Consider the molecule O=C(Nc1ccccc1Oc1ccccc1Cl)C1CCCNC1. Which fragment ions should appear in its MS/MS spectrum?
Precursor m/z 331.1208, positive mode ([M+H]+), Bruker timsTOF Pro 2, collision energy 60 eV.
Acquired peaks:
211.0625 3
185.1071 12 C12H13N2+
185.0839 7
125.0153 3 C7H6Cl+
108.0454 3 C6H6NO+
93.0580 7 C6H7N+
84.0806 100 C5H10N+
82.0646 2 C5H8N+
80.0493 4 C5H6N+
67.0545 3 C5H7+
